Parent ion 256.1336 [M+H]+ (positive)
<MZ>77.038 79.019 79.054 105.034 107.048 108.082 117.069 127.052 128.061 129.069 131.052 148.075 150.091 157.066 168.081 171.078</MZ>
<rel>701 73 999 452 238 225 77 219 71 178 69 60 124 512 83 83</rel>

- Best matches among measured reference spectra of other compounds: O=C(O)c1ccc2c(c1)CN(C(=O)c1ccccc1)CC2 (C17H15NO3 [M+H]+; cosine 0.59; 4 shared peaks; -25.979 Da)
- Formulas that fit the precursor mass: C7H19FN5O2P (+1.1 ppm), C16H17NO2 (+1.5 ppm), C8H22ClN5S (-8.3 ppm); 16 CHNOPSFCl formulas within 10 ppm
- Proposed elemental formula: C16H17NO2
- Substructure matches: amide, benzene ring, furan
- What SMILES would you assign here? c1cccc(-c2ccc(CCC(=O)NC3CC3)o2)c1
- Instrument: Bruker timsTOF Pro 2
- Energy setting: 40 eV
- Collision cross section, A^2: 157.5
